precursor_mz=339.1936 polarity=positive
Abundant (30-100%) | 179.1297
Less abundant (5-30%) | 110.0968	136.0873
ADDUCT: [M+H]+
FORMULA: C18H22N6O
PRECURSOR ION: C18H23N6O+
GROUPS: tertiary amine; benzene ring; piperidine
SMILES: Cc1cccc(-c2noc(CN3CCCC(Cn4cncn4)C3)n2)c1
NAME: 1-{[3-(3-methylphenyl)-1,2,4-oxadiazol-5-yl]methyl}-3-[(1H-1,2,4-triazol-1-yl)methyl]piperidine
INSTRUMENT: Bruker timsTOF Pro 2
COLLISION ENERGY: 40 eV
CCS: 184.0
